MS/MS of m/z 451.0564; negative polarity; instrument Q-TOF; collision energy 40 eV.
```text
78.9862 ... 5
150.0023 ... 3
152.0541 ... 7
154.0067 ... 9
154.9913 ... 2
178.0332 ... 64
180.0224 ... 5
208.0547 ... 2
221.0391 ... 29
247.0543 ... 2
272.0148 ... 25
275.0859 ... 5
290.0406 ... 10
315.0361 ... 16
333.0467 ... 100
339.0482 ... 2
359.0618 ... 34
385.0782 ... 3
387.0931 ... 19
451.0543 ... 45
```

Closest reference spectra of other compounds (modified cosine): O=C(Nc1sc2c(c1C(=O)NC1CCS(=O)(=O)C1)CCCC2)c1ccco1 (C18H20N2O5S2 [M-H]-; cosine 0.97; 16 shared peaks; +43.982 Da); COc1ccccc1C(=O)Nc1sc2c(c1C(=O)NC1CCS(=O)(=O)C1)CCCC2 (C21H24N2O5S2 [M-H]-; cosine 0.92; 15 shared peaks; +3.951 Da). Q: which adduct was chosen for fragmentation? [M-H]-. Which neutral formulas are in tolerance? C16H18ClFN2O10 (+0.6 ppm), C20H21ClN2O4S2 (+1.2 ppm), C16H11F3N8O3S (+2.2 ppm), C16H22F5O3PS2 (-6.9 ppm), C19H18Cl2F4N2O2 (-9.9 ppm); 411 CHNOPSFCl formulas within 10 ppm. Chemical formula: C20H21ClN2O4S2. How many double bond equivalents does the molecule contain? 11. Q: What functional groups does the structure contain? amide; sulfone; benzene ring; thiophene; aryl chloride. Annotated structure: O=C(Nc1sc2c(c1C(=O)NC1CCS(=O)(=O)C1)CCCC2)c1ccccc1Cl. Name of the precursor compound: 2-(2-chlorobenzamido)-N-(1,1-dioxo-1lambda6-thiolan-3-yl)-4,5,6,7-tetrahydro-1-benzothiophene-3-carboxamide.
